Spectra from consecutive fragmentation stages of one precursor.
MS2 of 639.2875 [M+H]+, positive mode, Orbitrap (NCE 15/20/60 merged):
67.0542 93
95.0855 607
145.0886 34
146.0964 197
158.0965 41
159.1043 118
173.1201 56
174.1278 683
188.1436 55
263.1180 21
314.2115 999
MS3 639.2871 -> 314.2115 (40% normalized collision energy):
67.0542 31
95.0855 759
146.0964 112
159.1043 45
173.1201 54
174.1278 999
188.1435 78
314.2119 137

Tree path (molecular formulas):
C31H37F6N6O2+ -(C11H9F6N5)-> C20H28NO2+
1. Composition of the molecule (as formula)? C31H36F6N6O2
2. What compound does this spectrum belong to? Evacetrapib
3. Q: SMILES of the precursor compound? Cc1cc(C)c2c(c1)C(N(Cc1cc(C(F)(F)F)cc(C(F)(F)F)c1)c1nnn(C)n1)CCCN2CC1CCC(C(=O)O)CC1
